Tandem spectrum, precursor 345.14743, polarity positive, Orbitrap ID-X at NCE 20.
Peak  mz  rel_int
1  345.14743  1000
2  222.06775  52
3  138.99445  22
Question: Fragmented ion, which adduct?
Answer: [M+H]+
Question: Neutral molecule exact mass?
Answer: 344.1404
Question: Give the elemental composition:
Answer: C18H21ClN4O
Question: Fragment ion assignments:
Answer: 222.06775 C12H13ClNO+
Question: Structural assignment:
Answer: Cc1cc(N(C)C2CCN(C(=O)c3cccc(Cl)c3)CC2)ncn1
